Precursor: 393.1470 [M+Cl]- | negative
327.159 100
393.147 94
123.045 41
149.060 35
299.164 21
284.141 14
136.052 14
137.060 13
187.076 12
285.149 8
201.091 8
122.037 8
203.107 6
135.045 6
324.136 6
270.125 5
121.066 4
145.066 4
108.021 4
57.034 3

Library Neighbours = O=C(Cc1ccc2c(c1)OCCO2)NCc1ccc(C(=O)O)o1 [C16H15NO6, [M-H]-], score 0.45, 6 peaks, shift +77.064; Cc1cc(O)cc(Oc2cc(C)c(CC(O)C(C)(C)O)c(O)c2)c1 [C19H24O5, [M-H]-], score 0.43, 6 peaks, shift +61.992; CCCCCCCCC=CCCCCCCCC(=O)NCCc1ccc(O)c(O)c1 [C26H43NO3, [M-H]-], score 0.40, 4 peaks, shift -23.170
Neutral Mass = 358.1780
Candidate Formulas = C21H26O5 (-1.2 ppm), C11H28Cl2N8O (+3.6 ppm), C12H20F2N10O (-3.8 ppm); 30 CHNOPSFCl formulas within 5 ppm
Formula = C21H26O5
Fragments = 327.159 C20H23O4-, 149.060 C9H9O2-, 123.045 C7H7O2-
Rdbe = 9
Smiles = O=C(CO)C1(O)CCC2C3CCC4=CC(=O)C=CC4(C)C3C(=O)CC21C
Name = prednisone
Instrument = Orbitrap ID-X, MSn scans merged into one pseudo-MS2
Collision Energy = merged NCE 20/30/40/60
